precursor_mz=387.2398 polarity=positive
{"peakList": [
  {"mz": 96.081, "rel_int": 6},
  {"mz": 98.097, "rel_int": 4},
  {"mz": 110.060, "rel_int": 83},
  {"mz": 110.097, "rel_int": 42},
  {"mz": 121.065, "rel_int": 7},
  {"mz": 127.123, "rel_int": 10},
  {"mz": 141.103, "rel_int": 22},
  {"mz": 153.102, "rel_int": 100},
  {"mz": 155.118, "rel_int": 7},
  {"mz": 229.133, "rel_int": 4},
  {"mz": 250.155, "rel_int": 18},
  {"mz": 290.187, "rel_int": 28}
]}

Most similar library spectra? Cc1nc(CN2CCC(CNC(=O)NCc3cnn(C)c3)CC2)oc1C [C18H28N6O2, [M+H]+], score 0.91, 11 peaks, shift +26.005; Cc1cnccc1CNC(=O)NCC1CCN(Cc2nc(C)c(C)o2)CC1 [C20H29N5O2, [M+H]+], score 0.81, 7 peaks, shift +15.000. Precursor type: [M+H]+. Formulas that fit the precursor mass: C15H36Cl2N6O (-0.6 ppm), C21H30N4O3 (+1.9 ppm), C14H35N4O6P (+8.0 ppm); 51 CHNOPSFCl formulas within 10 ppm. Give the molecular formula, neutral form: C21H30N4O3. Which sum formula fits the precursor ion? C21H31N4O3+. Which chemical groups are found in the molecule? alcohol; tertiary amine; urea; benzene ring; piperidine. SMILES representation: Cc1nc(CN2CCC(CNC(=O)NCc3cccc(CO)c3)CC2)oc1C. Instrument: Bruker timsTOF Pro 2. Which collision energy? 40 eV. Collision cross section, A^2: 191.0.
